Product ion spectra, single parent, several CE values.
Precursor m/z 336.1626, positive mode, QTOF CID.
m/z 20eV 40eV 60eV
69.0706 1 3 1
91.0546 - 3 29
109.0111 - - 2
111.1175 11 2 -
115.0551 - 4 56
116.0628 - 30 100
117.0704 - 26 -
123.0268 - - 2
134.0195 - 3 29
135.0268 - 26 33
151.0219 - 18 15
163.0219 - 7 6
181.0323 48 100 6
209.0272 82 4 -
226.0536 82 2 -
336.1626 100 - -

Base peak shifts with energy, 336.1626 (C18H26NO3S+) first, then 116.0628 (C9H8+) at the top of the ramp.
- Which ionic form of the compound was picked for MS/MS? [M+H]+
- Formula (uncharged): C18H25NO3S
- Which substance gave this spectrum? N-(2,3-dimethylcyclohexyl)-1,1-dioxo-3,4-dihydro-2H-1lambda6-benzothiopyran-4-carboxamide
- Resolved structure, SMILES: CC1CCCC(NC(=O)C2CCS(=O)(=O)c3ccccc32)C1C
